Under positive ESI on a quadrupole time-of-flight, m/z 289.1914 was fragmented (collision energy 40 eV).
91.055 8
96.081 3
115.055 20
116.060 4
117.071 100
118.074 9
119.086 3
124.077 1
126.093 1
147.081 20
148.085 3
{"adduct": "[M+H]+", "neutral_mass": "288.1838", "candidate_formulas": "C10H24N8S (-1.2 ppm), C17H24N2O2 (+1.2 ppm), C7H22F2N8O2 (+2.6 ppm), C10H21FN8O (+6.6 ppm), C15H23F3N2 (+9.7 ppm); 10 CHNOPSFCl formulas within 10 ppm", "formula": "C17H24N2O2", "precursor_ion": "C17H25N2O2+", "diagnostic_ions": "91.055 = benzyl/tropylium", "groups": "amide; tertiary amine; benzene ring; piperidine", "smiles": "C1OCCc2c1cccc2CN1CCCC(CC(N)=O)C1"}
